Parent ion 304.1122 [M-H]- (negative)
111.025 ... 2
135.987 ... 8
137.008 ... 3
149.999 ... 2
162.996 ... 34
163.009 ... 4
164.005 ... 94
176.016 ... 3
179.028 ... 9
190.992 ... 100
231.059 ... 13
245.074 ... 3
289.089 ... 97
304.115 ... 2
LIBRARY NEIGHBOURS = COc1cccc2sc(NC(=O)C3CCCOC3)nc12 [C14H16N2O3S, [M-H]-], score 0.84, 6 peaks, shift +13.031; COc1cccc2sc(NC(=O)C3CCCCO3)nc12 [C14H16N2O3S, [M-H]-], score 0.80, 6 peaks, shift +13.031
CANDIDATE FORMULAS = C15H19N3O2S (-1.1 ppm), C12H17F2N3O4 (+2.5 ppm), C10H22F2NO5P (-2.9 ppm), C15H16FN3O3 (+6.2 ppm); 41 CHNOPSFCl formulas within 10 ppm
FORMULA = C15H19N3O2S
FRAGMENTS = 289.089 C14H15N3O2S-; 231.059 C12H11N2OS-; 190.992 C8H3N2O2S-; 179.028 C8H7N2OS-; 164.005 C7H4N2OS-; 163.009 C8H5NOS-; 162.996 C7H3N2OS-
SMILES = COc1ccc2nc(NC(=O)CC3CCNCC3)sc2c1
INSTRUMENT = Bruker timsTOF Pro 2
COLLISION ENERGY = 40 eV
CCS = 179.9
